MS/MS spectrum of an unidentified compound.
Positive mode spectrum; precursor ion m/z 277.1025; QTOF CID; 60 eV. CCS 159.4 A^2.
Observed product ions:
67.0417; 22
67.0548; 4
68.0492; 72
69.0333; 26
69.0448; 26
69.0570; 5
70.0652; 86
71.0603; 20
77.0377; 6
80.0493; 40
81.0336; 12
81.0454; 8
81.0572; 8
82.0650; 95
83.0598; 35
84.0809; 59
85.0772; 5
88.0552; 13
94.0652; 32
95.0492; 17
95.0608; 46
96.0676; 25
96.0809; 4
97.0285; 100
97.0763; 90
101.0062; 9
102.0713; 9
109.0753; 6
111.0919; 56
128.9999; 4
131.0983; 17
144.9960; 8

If [M+H]+ is correct, the neutral compound is 277.1025 - 1.0073 = 276.0952 Da.
Formula: C11H17FN2O3S, +3.0 ppm, RDBE 4 (one of 34 candidates at 10 ppm).
Which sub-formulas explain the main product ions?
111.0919 C6H11N2+, loss of C5H7FO3S
97.0763 C5H9N2+, loss of C6H9FO3S
95.0608 C5H7N2+, loss of C6H11FO3S
84.0809 C5H10N+, loss of C6H8FNO3S
82.0650 C5H8N+, loss of C6H10FNO3S
70.0652 C4H8N+, loss of C7H10FNO3S
68.0492 C4H6N+, loss of C7H12FNO3S
Conclusion: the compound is Cc1ccc(S(=O)(=O)N2CCNCC(C)(F)C2)o1, formula C11H17FN2O3S.
